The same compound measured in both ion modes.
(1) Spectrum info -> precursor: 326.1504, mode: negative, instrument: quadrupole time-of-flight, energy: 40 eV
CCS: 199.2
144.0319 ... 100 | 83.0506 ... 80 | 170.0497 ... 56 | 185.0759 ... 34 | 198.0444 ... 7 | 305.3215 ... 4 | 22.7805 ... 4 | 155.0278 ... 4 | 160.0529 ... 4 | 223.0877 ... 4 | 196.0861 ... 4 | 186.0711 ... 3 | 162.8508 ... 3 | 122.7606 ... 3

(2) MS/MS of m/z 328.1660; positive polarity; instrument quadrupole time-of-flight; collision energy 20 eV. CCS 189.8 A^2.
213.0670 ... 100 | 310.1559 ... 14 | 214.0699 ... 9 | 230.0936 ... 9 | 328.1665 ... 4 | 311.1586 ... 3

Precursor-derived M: 327.1577 from 326.1504 as [M-H]-, 327.1587 from 328.1660 as [M+H]+.
formula	C18H21N3O3
fragments	from the [M-H]- precursor, 198.0444 C11H6N2O2-, 170.0497 C10H6N2O-, 160.0529 C8H6N3O-, 155.0278 C9H3N2O-, 83.0506 C5H7O-
smiles	O=C(NCC1(CO)CCC1)c1ccc(-c2nc(C3CC3)no2)cc1
